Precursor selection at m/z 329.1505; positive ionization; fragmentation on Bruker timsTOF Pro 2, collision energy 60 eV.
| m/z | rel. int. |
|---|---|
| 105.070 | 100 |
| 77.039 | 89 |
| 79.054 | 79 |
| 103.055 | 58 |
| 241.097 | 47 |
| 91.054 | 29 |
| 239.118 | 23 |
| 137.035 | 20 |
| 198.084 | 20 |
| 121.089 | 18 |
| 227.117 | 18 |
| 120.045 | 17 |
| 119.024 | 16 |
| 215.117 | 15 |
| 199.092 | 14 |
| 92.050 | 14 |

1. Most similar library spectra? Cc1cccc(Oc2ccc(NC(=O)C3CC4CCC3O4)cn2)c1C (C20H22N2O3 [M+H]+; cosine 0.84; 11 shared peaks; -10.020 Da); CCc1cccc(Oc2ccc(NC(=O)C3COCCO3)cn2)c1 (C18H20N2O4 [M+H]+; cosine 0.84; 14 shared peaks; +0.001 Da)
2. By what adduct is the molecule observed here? [M+H]+
3. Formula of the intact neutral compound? C18H20N2O4
4. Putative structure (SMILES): Cc1ccc(Oc2ccc(NC(=O)C3COCCO3)cn2)cc1C
